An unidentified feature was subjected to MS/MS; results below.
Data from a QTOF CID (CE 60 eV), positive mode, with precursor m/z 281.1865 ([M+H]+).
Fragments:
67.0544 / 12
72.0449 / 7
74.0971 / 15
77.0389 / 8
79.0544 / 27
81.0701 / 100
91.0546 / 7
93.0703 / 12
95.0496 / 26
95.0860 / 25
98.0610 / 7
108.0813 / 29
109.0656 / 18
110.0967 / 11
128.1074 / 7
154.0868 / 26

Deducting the [M+H]+ adduct from the precursor gives 281.1865 - 1.0073 = 280.1792 Da.
The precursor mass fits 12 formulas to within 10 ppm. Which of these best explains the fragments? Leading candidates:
C8H24N8OS -0.6 ppm, 62%
C15H24N2O3 +1.9 ppm, 100%
C9H25N6O2P +5.6 ppm, 55%
C13H21FN6 -7.0 ppm, 83%
Checked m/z 154.0868 again - fits C8H12NO2+ under C15H24N2O3, nothing fits under C13H21FN6.
Since C15H24N2O3 explains more fragment intensity than any rival, it was chosen (+1.9 ppm, RDBE 5).
With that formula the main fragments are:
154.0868 C8H12NO2+, loss of C7H13NO
108.0813 C7H10N+, loss of C8H15NO3
95.0496 C6H7O+, loss of C9H18N2O2
81.0701 C6H9+, loss of C9H16N2O3
79.0544 C6H7+, loss of C9H18N2O3
Proposed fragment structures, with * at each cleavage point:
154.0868 *N1C(=O)C2CCCCC2C1=O
81.0701 *C1CCCCC1*
79.0544 *C1CCCCC1*
Top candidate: 3-(1,3-dioxo-octahydro-1H-isoindol-2-yl)-N,N-diethylpropanamide, C15H24N2O3, SMILES C1CCCC2C(=O)N(CCC(=O)N(CC)CC)C(=O)C12
